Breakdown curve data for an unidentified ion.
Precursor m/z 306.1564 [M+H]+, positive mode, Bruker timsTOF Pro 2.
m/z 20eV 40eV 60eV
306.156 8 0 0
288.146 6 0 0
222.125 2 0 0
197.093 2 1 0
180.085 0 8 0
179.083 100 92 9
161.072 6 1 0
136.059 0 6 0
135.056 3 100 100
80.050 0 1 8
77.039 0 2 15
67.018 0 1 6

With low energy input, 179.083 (C9H11N2O2+) is the prominent product ion; with high energy input, 135.056 (C7H7N2O+) is.
FORMULA: C14H19N5O3
SMILES: CC1OC(C)Cc2c(C(=O)N(C)Cc3nc(C)no3)n[nH]c21
